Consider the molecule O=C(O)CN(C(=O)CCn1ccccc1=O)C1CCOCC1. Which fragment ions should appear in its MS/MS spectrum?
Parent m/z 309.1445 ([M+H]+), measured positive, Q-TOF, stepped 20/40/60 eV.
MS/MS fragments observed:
{"MZ": [70.0651,78.0339,83.0495,84.0446,85.0650,88.0395,96.0448,112.0396,114.0918,130.0506,150.0557,160.0972,196.0971,214.1079,309.1446], "ab": [2,11,2,3,4,2,94,3,5,17,100,10,7,26,6]}
